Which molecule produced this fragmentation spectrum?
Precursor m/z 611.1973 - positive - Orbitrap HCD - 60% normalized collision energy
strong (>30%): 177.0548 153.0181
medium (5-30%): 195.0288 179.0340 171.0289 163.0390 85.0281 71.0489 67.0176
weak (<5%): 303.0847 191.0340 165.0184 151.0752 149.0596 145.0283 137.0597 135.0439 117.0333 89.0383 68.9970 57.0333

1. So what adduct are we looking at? [M+H]+
2. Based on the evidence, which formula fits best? C28H34O15
3. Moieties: ketone, phenol, alcohol, methoxy, glycoside, benzene ring
4. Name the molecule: hesperidin
5. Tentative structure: COc1ccc(C2CC(=O)c3c(O)cc(OC4OC(COC5OC(C)C(O)C(O)C5O)C(O)C(O)C4O)cc3O2)cc1O
